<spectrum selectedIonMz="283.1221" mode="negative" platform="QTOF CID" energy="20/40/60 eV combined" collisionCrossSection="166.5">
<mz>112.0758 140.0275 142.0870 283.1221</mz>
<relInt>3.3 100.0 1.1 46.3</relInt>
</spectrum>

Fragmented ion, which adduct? [M-H]-. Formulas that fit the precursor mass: C14H21ClN2O2 (+0.8 ppm), C8H16N10S (+4.8 ppm), C12H17F5N2 (-6.4 ppm); 25 CHNOPSFCl formulas within 10 ppm. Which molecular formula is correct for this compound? C14H21ClN2O2. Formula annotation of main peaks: 140.0275 C7H7ClN-; 112.0758 C6H10NO-. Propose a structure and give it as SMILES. C(CO)(NCC(=O)Nc1c(C)cccc1Cl)C(C)C.
